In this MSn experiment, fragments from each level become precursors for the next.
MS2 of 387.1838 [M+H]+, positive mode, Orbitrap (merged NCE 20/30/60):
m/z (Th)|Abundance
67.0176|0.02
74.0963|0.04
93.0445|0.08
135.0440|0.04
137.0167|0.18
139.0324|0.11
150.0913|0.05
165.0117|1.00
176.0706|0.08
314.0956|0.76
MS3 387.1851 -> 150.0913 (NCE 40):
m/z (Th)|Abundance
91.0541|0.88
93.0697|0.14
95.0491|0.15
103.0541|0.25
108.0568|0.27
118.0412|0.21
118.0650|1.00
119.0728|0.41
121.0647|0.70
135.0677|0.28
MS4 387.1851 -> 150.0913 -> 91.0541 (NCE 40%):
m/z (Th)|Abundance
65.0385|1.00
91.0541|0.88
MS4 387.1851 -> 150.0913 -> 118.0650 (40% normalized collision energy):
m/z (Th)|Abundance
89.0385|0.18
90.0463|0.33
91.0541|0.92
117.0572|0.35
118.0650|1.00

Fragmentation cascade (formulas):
C20H27N4O2S+ -(C11H15N3OS)-> C9H12NO+ -(C2H5NO)-> C7H7+
C20H27N4O2S+ -(C11H15N3OS)-> C9H12NO+ -(CH4O)-> C8H8N+
Which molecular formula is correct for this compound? C20H26N4O2S
2D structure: CCN(CC)C(CNC(=O)c1sc2nccn2c1C)c1cccc(OC)c1
Which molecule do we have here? N-[2-(diethylamino)-2-(3-methoxyphenyl)ethyl]-3-methylimidazo[2,1-b][1,3]thiazole-2-carboxamide
